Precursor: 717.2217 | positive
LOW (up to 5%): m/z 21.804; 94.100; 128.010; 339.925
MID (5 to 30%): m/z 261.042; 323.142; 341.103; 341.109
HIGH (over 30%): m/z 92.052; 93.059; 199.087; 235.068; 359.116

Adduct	[2M+H]+
Neutral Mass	358.1084
Formula	C19H19ClN2O3
Fragments	359.116 C19H20ClN2O3+; 199.087 C12H11N2O+
Smiles	C(=O)(Nc1ccc(OCc2cccnc2)c(Cl)c1)C1CC2CCC1O2
Instrument	Bruker timsTOF Pro 2
Collision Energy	60 eV
Ccs	246.8
